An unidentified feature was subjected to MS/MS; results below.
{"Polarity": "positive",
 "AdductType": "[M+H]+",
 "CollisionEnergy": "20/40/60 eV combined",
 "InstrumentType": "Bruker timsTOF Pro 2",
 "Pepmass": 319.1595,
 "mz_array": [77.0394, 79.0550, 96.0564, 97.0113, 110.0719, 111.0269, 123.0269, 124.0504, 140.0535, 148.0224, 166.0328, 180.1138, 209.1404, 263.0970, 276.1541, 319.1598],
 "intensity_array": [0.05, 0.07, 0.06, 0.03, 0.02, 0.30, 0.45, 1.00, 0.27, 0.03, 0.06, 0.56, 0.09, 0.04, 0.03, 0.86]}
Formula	C16H22N4OS
Smiles	C1c2ccsc2CCN1C(=O)Nc1cc(C)n(C(C)CC)n1
